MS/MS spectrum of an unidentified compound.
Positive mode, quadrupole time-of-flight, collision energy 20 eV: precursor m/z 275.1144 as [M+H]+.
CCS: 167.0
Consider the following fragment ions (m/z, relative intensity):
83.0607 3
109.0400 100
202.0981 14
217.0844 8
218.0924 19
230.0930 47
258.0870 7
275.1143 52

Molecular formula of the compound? C13H14N4O3. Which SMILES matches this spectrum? Cn1cc(C(=O)Nc2ccc(OCC(N)=O)cc2)cn1. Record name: N-[4-(carbamoylmethoxy)phenyl]-1-methyl-1H-pyrazole-4-carboxamide.
